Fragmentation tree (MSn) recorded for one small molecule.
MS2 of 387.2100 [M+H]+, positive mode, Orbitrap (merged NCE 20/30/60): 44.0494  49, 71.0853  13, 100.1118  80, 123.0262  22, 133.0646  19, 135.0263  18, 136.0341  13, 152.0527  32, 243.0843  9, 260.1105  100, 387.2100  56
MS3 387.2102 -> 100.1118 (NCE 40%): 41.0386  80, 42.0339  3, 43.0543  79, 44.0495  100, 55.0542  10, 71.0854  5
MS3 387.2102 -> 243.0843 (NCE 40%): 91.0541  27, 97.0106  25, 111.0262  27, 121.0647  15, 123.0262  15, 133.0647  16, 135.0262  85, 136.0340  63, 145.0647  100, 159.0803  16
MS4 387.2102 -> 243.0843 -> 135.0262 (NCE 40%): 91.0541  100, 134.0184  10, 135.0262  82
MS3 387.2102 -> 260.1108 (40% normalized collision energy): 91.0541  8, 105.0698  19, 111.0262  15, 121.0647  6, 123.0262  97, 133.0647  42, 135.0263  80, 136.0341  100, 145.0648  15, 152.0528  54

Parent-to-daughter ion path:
C22H31N2O2S+ -(C16H17NO2S)-> C6H14N+
C22H31N2O2S+ -(C7H16N2O)-> C15H15OS+ -(C7H8O)-> C8H7S+
C22H31N2O2S+ -(C7H13NO)-> C15H18NOS+
{"formula": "C22H30N2O2S", "name": "RU-SKI 43", "smiles": "CCC(C)CNCC(=O)N1CCc2sccc2C1COc1cccc(C)c1"}
